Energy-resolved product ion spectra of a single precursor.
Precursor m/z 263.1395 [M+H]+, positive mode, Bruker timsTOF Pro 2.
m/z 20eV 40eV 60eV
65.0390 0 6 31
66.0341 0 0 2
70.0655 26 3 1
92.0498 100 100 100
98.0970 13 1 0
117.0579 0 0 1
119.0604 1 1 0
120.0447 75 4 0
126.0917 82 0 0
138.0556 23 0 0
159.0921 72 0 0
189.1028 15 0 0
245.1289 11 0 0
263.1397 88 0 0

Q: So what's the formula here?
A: C14H18N2O3
Q: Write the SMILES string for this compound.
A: Cc1cccc(C(=O)N(CC(C)C(=O)O)C2CC2)n1
Q: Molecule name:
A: 3-[N-cyclopropyl-1-(6-methylpyridin-2-yl)formamido]-2-methylpropanoic acid
